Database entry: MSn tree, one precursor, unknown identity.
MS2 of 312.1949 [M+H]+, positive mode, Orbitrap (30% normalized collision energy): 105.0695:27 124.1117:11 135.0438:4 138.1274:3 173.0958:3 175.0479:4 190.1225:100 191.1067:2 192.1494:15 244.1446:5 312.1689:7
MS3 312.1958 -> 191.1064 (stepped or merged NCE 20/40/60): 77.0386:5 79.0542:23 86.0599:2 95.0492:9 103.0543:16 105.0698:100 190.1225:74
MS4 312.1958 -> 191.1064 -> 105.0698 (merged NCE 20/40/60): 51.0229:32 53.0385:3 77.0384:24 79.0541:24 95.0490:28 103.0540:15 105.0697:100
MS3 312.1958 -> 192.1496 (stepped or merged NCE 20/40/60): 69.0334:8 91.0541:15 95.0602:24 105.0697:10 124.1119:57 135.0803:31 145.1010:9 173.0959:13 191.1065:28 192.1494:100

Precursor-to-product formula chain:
C20H26NO2+ -(C8H11N)-> C12H15O2+ -(C4H6O2)-> C8H9+
Formula: C20H25NO2
Smiles: Cc1ccc(OCCCC(=O)NCCc2ccccc2)c(C)c1
